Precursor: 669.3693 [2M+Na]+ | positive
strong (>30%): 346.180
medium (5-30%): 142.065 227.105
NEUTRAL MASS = 323.1897
FORMULA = C18H26FNO3
FRAGMENTS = 142.065 C10H8N+
GROUPS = amide; phenol; alcohol; benzene ring; pyrrolidine
SMILES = CC(C)c1cc(C(=O)N2CC(F)CC2CO)c(O)c(C(C)C)c1
NAME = 2-[(2S,4S)-4-fluoro-2-(hydroxymethyl)pyrrolidine-1-carbonyl]-4,6-bis(propan-2-yl)phenol
INSTRUMENT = Bruker timsTOF Pro 2
COLLISION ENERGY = 20/40/60 eV combined
CCS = 255.6
